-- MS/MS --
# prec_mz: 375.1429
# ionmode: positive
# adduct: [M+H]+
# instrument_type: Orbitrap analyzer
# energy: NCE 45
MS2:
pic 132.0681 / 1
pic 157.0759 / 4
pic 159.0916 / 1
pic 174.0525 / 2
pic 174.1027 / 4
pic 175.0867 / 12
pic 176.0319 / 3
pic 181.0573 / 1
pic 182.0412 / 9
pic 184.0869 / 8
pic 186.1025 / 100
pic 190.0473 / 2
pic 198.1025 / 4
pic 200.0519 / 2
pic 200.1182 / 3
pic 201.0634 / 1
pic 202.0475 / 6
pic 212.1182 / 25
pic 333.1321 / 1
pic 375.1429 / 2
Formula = C19H17F3N4O
Fragments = 212.1182 C13H14N3+; 186.1025 C11H12N3+; 182.0412 C9H6F2NO+
Rdbe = 12
Smiles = N#Cc1cc2c(nc1N1CC(Oc3ccnc(C(F)(F)F)c3)C1)CCCC2
